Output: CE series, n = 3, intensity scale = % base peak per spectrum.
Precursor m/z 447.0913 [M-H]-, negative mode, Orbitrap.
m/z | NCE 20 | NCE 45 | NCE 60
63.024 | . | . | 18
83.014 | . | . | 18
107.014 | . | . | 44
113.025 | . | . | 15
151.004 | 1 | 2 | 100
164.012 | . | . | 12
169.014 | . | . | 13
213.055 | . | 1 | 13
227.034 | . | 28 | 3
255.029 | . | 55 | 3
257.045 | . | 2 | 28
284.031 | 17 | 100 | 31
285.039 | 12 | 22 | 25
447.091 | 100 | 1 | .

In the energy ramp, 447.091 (C21H19O11-) starts as the base peak and 151.004 (C7H3O4-) ends as it.
{"fragments": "285.039 C15H9O6-; 284.031 C15H8O6-; 257.045 C14H9O5-; 255.029 C14H7O5-; 164.012 C8H4O4-; 151.004 C7H3O4-; 113.025 C5H5O3-; 107.014 C6H3O2-", "formula": "C21H20O11", "class": "Flavonoid glycosides", "smiles": "O=c1c(OC2OC(CO)C(O)C(O)C2O)c(-c2ccc(O)cc2)oc2cc(O)cc(O)c12", "reported_from": "Camellia sinensis, Phaseolus vulgaris, Ginkgo biloba and 534 more"}
